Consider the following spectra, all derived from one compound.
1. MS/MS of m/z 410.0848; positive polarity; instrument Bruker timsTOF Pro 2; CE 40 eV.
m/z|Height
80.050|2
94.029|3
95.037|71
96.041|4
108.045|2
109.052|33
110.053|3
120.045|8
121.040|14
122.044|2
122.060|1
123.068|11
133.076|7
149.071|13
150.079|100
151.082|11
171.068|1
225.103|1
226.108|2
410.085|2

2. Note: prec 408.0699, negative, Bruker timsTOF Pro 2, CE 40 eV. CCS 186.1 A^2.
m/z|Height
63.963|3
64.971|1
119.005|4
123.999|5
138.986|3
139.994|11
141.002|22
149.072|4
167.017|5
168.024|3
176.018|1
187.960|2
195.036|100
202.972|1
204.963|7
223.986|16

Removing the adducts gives 409.0775 from 410.0848 as [M+H]+, 409.0772 from 408.0699 as [M-H]-.
Formula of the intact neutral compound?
C17H19N3O5S2
Write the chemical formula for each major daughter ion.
from the [M+H]+ precursor, 150.079 C8H10N2O+; 149.071 C8H9N2O+; 121.040 C6H5N2O+; 109.052 C6H7NO+; 95.037 C5H5NO+
Which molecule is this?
N-cyclopropyl-3-({3-methyl-1H,2H,3H-pyrido[2,3-b][1,4]oxazin-1-yl}sulfonyl)benzene-1-sulfonamide
Putative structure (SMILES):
CC1CN(S(=O)(=O)c2cccc(S(=O)(=O)NC3CC3)c2)c2cccnc2O1
